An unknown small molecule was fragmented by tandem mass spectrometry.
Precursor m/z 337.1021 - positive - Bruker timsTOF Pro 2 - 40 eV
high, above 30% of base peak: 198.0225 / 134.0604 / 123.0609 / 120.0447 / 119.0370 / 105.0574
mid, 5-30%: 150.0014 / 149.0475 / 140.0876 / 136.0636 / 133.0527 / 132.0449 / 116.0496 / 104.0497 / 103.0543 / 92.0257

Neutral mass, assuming [M+H]+: 337.1021 - 1.0073 = 336.0948 Da.
There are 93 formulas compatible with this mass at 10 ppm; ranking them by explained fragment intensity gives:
C9H17FN8OS2 -0.8 ppm, 100%
C16H17FN2O3S +1.3 ppm, 100%
C13H18F2N2O4S -2.1 ppm, 100%
Peak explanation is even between C16H17FN2O3S and C9H17FN8OS2. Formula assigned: C16H17FN2O3S (+1.3 ppm, RDBE 9).
Interpreting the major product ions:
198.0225 C8H8NO3S+, loss of C8H10FN
134.0604 C8H8NO+, loss of C8H10FNO2S
133.0527 C8H7NO+, loss of C8H11FNO2S
132.0449 C8H6NO+, loss of C8H12FNO2S
123.0609 C8H8F+, loss of C8H10N2O3S
120.0447 C7H6NO+, loss of C9H12FNO2S
119.0370 C7H5NO+, loss of C9H13FNO2S
105.0574 C7H7N+, loss of C9H11FNO3S
103.0543 C8H7+, loss of C8H11FN2O3S
Putative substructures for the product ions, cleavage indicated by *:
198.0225 *C(=O)c1ccccc1NS(C)(=O)=O
134.0604 *CNC(=O)c1ccccc1*
133.0527 *CNC(=O)c1ccccc1*
132.0449 *CNC(=O)c1ccccc1*
Name: N-[2-(2-fluorophenyl)ethyl]-2-methanesulfonamidobenzamide; Formula: C16H17FN2O3S; SMILES: c1cccc(C(=O)NCCc2ccccc2F)c1NS(C)(=O)=O
